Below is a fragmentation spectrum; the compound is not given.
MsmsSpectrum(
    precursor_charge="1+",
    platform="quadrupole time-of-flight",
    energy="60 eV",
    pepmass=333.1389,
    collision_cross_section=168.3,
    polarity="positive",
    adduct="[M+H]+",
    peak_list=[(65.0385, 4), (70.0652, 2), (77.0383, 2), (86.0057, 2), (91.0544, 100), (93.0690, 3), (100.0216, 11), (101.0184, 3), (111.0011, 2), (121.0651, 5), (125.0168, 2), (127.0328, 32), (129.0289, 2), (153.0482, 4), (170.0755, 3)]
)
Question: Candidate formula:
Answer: C16H20N4O2S
Question: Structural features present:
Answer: methoxy; aniline nitrogen; urea; benzene ring; piperazine; thiazole
Question: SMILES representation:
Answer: COc1ccccc1CNC(=O)N1CCN(c2nccs2)CC1
